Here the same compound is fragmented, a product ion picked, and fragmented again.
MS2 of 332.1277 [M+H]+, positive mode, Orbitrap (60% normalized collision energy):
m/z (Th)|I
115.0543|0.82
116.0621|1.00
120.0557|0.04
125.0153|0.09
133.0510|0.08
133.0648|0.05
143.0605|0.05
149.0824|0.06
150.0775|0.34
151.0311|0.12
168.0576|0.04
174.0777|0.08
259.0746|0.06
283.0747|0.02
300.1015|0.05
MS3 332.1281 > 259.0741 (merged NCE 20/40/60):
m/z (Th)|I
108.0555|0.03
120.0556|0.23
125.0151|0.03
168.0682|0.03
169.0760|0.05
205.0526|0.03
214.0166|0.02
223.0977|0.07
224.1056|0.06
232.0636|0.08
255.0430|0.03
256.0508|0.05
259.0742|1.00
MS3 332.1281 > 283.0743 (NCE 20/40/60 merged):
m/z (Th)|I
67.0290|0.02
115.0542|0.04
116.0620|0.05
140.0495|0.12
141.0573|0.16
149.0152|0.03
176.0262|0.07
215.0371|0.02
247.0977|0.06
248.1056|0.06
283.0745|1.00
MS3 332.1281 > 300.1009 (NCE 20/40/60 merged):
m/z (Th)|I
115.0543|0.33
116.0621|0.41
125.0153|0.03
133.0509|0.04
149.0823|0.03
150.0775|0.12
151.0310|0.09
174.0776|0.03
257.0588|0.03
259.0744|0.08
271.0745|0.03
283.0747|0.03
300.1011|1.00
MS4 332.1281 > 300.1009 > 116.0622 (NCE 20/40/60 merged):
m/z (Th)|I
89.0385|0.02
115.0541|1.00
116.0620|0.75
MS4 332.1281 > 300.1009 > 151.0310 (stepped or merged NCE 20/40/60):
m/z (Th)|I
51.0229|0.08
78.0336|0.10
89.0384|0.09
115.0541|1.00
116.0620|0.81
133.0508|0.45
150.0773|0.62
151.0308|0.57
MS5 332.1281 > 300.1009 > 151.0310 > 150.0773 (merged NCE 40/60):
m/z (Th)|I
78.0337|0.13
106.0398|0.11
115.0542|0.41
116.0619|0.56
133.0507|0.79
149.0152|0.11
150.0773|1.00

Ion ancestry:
C16H19ClN5O+ -(CH7NO)-> C15H12ClN4+
C16H19ClN5O+ -(CH4O)-> C15H15ClN5+ -(C6H7ClN5)-> C9H8+
C16H19ClN5O+ -(CH4O)-> C15H15ClN5+ -(C6H7N5)-> C9H8Cl+
1. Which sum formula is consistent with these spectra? C16H18ClN5O
2. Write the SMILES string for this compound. COC(C)(CNc1ncnc2c1cnn2C)c1cccc(Cl)c1
